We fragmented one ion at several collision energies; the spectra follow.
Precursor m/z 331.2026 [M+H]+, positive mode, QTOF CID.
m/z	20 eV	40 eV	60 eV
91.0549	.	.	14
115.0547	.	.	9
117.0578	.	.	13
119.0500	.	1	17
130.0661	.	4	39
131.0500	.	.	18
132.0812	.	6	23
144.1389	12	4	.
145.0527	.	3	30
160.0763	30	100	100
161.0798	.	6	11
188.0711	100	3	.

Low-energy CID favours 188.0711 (C11H10NO2+), whereas high-energy CID favours 160.0763 (C10H10NO+).
Formula: C19H26N2O3
Smiles: C1Cc2ccccc2C(=O)N1CC(=O)N1CCCCC(COC)C1
